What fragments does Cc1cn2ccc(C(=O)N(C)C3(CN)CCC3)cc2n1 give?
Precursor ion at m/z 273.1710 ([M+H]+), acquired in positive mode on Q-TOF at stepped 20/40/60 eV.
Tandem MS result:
dominant, > 30 %:
131.061 [C8H7N2+] 159.056 [C9H7N2O+] 273.171 [C15H21N4O+]
intermediate, 5–30 %:
77.040 [C6H5+] 104.050 [C7H6N+] 132.069 [C8H8N2+] 133.076 [C8H9N2+] 176.083 [C9H10N3O+] 190.098 [C10H12N3O+] 214.098 [C12H12N3O+] 242.129 [C14H16N3O+]
minor, ≤ 5 %:
105.046 [C6H5N2+]
